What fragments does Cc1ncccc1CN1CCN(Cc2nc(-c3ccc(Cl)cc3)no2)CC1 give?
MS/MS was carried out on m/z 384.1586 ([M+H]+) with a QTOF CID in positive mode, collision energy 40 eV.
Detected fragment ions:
77.039=0.03 93.058=0.11 97.077=0.03 99.092=0.09 106.066=1.00 108.081=0.51 161.108=0.04 204.150=0.21
